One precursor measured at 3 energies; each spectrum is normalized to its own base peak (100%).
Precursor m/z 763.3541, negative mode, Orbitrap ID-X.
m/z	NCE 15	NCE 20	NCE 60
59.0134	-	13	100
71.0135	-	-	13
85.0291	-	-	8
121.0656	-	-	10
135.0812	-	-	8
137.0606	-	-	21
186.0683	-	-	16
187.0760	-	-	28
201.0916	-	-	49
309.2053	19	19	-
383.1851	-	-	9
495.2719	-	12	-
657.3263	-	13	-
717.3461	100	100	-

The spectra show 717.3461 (C38H53O13-) as the strongest signal at low energy, with 59.0134 (C2H3O2-) taking its place at high energy.
1. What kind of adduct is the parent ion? [M+HCOO]-
2. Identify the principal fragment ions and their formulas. 717.3461 C38H53O13-; 657.3263 C36H49O11-; 201.0916 C13H13O2-; 187.0760 C12H11O2-; 186.0683 C12H10O2-; 137.0606 C8H9O2-; 71.0135 C3H3O2-; 59.0134 C2H3O2-
3. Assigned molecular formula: C38H54O13
4. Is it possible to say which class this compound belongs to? Steroids and steroid derivatives / Steroidal glycosides
5. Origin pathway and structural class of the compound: Terpenoids > Triterpenoids > Cucurbitane triterpenoids
6. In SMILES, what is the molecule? OC1C(CO)OC(OC2=CC3C(=CCC4C3(C)C(=O)CC3(C)C(C(C)(O)C(=O)C=CC(C)(C)OC(C)=O)C(O)CC43C)C(C)(C)C2=O)C(O)C1O
7. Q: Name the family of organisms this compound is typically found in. Cucurbitaceae
